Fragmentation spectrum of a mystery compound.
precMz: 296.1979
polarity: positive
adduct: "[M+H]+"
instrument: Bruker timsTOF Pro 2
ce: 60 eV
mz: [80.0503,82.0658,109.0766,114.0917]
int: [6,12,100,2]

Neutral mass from [M+H]+: 296.1979 - 1.0073 = 295.1906 Da.
formula_candidates=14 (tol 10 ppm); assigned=C15H25N3O3; error=+3.5 ppm; rdbe=5
Working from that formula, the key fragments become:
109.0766 C6H9N2+, loss of C9H17NO3
82.0658 C5H8N+, loss of C10H18N2O3
80.0503 C5H6N+, loss of C10H20N2O3
Bond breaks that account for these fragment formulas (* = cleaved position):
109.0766 *Cc1cnn(C)c1C
Match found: C15H25N3O3 / COCC1CC(OC)CN1C(=O)CCc1cnn(C)c1C
